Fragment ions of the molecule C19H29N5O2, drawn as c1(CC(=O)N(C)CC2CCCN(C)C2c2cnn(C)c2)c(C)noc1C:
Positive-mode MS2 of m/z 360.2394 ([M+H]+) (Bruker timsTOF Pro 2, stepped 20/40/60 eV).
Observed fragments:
360.2402	100	C19H30N5O2+
192.1499	57	C11H18N3+
135.0920	47	C8H11N2+
95.0606	43	C5H7N2+
110.0966	19	C7H12N+
161.1081	9	C10H13N2+
149.1076	8	C9H13N2+
108.0807	7	C7H10N+
94.0652	7	C6H8N+
120.0683	4	C7H8N2+
110.0603	4	C6H8NO+
96.0810	3	C6H10N+
107.0729	3	C7H9N+
119.0610	3	C7H7N2+
68.0497	3	C4H6N+
138.0555	3	C7H8NO2+
93.0449	3	C5H5N2+
77.0387	3	C6H5+
79.0543	2	C6H7+
106.0657	2	C7H8N+
